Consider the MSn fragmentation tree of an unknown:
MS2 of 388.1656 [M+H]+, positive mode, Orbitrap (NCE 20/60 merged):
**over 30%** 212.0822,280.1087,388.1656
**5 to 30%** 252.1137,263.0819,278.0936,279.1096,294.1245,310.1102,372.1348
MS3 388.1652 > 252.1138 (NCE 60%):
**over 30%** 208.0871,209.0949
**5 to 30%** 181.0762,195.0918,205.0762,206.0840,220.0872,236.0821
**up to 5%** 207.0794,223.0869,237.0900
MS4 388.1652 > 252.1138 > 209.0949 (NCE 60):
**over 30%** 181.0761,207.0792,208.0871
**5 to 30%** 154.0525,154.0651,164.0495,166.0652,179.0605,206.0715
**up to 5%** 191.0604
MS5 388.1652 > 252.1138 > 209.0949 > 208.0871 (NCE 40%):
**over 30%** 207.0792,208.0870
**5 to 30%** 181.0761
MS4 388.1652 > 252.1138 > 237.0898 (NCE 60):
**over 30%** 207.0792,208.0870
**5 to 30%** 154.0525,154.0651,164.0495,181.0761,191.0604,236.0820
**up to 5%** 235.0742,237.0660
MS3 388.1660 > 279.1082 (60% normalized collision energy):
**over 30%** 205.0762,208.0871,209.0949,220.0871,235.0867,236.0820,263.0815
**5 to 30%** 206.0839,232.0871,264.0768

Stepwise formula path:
C23H22N3O3+ -(C8H8O2)-> C15H14N3O+ -(CH3)-> C14H11N3O+
Formula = C23H21N3O3
Smiles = COc1cc2ncnc(Nc3ccc(Oc4ccccc4)cc3C)c2cc1OC
Name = APS-2-79
